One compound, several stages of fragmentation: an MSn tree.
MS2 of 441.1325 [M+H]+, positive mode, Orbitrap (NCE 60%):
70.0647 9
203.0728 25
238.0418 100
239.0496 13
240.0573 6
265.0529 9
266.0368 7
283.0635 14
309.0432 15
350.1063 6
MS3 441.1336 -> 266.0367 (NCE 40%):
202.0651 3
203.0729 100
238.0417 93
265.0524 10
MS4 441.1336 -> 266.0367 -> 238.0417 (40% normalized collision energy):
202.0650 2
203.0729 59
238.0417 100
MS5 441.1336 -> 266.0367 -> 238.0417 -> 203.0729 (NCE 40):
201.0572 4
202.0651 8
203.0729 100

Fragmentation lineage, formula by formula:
C22H22ClN4O4+ -(C6H13N3O3)-> C16H9ClNO+ -(CO)-> C15H9ClN+ -(Cl)-> C15H9N+
{"formula": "C22H21ClN4O4", "name": "EiM08-22269", "smiles": "NC(=O)NCCCC(NC(=O)c1cc(-c2ccc(Cl)cc2)nc2ccccc12)C(=O)O"}
